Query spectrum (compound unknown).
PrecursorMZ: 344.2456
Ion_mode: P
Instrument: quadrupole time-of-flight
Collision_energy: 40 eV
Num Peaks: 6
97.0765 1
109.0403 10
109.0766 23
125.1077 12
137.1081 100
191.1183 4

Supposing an [M+H]+ ion, M works out to 344.2456 - 1.0073 = 343.2383 Da.
Q: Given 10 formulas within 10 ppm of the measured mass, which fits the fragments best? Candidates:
C16H30FN5O2 -0.1 ppm, 97%
C17H34N3O2P -1.6 ppm, 97%
C19H29N5O +3.2 ppm, 100%
C16H33N5OS -6.6 ppm, 97%
Consensus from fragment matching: C19H29N5O (+3.2 ppm error, RDBE 8).
Fragment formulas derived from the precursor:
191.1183 C11H15N2O+, loss of C8H15N3
137.1081 C8H13N2+, loss of C11H17N3O
125.1077 C7H13N2+, loss of C12H17N3O
109.0766 C6H9N2+, loss of C13H21N3O
109.0403 C5H5N2O+, loss of C14H25N3
Assign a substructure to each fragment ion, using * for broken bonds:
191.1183 *C(=O)c1cnn(C2CCCCC2)c1C
137.1081 *Cc1c(C)nn(CC)c1C
125.1077 *c1c(C)nn(CC)c1C
109.0403 *C(=O)c1cnn(*)c1C
The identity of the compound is CCn1nc(C)c(CNC(=O)c2cnn(C3CCCCC3)c2C)c1C, formula C19H29N5O.
